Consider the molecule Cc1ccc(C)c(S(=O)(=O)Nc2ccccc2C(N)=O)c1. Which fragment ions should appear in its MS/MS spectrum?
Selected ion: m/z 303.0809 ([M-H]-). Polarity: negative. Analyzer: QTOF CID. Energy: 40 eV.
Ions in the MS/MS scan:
strong (>30%): 260.0759 [C14H14NO2S-] 151.0225 [C8H7OS-] 196.1136 285.0710 [C15H13N2O2S-] 92.0516 [C6H6N-] 303.0815 [C15H15N2O3S-] 117.0461 [C7H5N2-] 91.0432 [C6H5N-]
